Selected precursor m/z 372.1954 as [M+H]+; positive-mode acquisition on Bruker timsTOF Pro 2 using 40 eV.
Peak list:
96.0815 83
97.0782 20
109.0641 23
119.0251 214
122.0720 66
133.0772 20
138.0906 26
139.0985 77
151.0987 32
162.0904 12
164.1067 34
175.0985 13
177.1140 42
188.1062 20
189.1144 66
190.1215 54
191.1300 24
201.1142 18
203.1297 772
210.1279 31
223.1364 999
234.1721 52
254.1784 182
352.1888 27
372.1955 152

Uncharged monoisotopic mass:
371.1870
Write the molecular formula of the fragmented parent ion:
C18H23FN7O+
Can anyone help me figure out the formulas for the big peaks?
254.1784 C12H21FN5+; 223.1364 C11H16FN4+; 203.1297 C11H15N4+; 119.0251 C6H3N2O+; 96.0815 C6H10N+
Interpret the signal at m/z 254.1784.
C12H21FN5+
Identify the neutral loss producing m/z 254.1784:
C6H2N2O
What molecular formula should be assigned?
C18H22FN7O
Number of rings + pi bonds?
11
Substructures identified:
amide; nitrile; pyrrolidine; pyrimidine
What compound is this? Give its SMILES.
CN(CC1CC(F)CN1c1ccnc(N(C)C)n1)C(=O)c1c[nH]c(C#N)c1
